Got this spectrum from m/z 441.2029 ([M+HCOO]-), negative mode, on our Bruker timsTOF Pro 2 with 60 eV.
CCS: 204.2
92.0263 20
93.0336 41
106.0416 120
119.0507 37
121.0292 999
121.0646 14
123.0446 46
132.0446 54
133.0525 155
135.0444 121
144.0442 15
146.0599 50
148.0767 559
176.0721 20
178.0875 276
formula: C23H28N2O4
fragments: 178.0875 C10H12NO2-, 148.0767 C9H10NO-, 121.0292 C7H5O2-
smiles: O=C(NCc1ccccc1OC1CCCC1)N1CCOC(c2cccc(O)c2)C1
